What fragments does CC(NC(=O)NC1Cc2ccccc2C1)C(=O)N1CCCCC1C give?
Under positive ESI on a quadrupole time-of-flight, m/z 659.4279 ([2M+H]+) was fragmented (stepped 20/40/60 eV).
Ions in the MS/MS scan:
330.2188; 0.71 (C19H28N3O2+) / 231.1153; 0.07 / 197.1289; 0.21 (C10H17N2O2+) / 171.1497; 1.00 (C9H19N2O+) / 115.0506; 0.02 (C4H7N2O2+) /
100.1132; 0.30 (C6H14N+)
